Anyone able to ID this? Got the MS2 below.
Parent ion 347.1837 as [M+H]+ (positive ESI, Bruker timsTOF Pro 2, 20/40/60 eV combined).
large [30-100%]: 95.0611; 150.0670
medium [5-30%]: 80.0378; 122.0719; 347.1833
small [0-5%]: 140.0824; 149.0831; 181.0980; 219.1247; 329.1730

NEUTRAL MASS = 346.1753
FRAGMENTS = 181.0980 C9H13N2O2+, 150.0670 C7H8N3O+, 122.0719 C6H8N3+, 95.0611 C5H7N2+, 80.0378 C4H4N2+
FORMULA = C16H22N6O3
RDBE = 9
SMILES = N(C(=O)c1cnc(N(C)C)cn1)C1COCC1Oc1cnn(CC)c1
NAME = 5-(dimethylamino)-N-[(3S,4S)-4-[(1-ethyl-1H-pyrazol-4-yl)oxy]oxolan-3-yl]pyrazine-2-carboxamide
